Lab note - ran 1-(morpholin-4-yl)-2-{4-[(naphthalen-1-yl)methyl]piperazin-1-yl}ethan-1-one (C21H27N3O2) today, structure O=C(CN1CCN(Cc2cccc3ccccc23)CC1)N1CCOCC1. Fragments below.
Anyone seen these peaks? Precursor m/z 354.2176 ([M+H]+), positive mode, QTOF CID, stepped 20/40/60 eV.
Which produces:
Weak, ≤ 5 %: [97.077 [C5H9N2+] 239.155 [C16H19N2+]]
Medium, 5–30 %: [115.055 212.140 [C10H18N3O2+]]
Strong, > 30 %: [141.071 [C11H9+] 354.218 [C21H28N3O2+]]
Collision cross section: 184.6
